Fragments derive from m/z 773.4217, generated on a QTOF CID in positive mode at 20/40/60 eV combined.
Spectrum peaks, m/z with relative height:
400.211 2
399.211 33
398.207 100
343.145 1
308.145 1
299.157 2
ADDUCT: [2M+Na]+
NEUTRAL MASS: 375.2158
FORMULA: C20H29N3O4
PRECURSOR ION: C40H58N6NaO8+
